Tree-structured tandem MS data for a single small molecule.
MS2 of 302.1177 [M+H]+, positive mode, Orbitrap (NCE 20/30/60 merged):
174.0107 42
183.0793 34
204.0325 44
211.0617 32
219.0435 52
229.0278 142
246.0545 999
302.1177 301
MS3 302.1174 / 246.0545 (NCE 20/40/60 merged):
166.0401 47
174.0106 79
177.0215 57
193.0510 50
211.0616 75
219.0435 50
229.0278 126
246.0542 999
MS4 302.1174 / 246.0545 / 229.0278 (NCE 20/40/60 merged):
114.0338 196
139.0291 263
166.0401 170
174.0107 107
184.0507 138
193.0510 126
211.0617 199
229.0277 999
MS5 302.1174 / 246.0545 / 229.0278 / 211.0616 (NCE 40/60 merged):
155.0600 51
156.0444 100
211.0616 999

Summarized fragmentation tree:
C15H17ClN5+, minus C4H8 gives C11H9ClN5+, minus H3N gives C11H6ClN4+
1. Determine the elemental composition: C15H16ClN5
2. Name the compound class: Pyrazoles
3. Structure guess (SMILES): CC(C)(C)n1nc(-c2ccc(Cl)cc2)c2c(N)ncnc21
4. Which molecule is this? PP-2
